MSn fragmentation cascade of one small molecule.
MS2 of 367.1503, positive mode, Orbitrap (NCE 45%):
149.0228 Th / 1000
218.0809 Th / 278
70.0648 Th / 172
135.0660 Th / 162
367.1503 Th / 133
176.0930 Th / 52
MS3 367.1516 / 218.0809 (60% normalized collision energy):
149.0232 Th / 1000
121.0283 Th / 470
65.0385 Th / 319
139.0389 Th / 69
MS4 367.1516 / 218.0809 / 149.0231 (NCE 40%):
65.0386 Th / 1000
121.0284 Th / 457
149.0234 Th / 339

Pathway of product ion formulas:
C18H19N6O3+, minus C6H7N5 gives C12H12NO3+, minus C4H7N gives C8H5O3+
ADDUCT	[M+H]+
FORMULA	C18H18N6O3
SMILES	Cc1nnc2ccc(N3CCN(C(=O)c4ccc5c(c4)OCO5)CC3)nn12
